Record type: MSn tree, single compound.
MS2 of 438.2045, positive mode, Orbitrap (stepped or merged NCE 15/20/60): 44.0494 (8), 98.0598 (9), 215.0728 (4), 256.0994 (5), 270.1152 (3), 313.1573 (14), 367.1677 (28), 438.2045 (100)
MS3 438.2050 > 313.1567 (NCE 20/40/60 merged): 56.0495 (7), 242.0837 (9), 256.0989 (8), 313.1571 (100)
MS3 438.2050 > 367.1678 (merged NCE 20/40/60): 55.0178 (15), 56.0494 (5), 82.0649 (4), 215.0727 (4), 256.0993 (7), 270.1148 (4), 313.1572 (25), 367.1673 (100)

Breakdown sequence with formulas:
C22H25FN7O2+ -(C6H7NO2)-> C16H18FN6+
C22H25FN7O2+ -(C3H5NO)-> C19H20FN6O+
{"adduct": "[M+H]+", "formula": "C22H24FN7O2", "smiles": "CN1CC(C(=O)N2CCCN(c3ccc4nnc(-c5cccc(F)c5)n4n3)CC2)CC1=O"}
